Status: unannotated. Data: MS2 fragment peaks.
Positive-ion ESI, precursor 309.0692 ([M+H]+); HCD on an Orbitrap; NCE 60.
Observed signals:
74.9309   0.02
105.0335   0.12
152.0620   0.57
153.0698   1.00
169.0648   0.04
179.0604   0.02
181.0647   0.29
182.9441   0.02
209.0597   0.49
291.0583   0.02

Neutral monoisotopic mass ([M+H]+): 309.0692 - 1.0073 = 308.0619 Da
Formula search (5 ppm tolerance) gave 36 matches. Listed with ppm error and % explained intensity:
C17H12N2O2S -0.1 ppm, 98%
C15H14FO4P +1.8 ppm, 98%
C14H10F2N2O4 +3.4 ppm, 98%
No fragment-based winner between C17H12N2O2S and C15H14FO4P; C17H12N2O2S is assigned (-0.1 ppm, RDBE 13).
Key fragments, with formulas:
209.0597 C14H9O2+, loss of C3H4N2S
181.0647 C13H9O+, loss of C4H4N2OS
153.0698 C12H9+, loss of C5H4N2O2S
152.0620 C12H8+, loss of C5H5N2O2S
105.0335 C7H5O+, loss of C10H8N2OS; benzoyl
These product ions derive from N(C(=O)c1ccc(C(=O)c2ccccc2)cc1)c1nccs1, molecular formula C17H12N2O2S.
Heads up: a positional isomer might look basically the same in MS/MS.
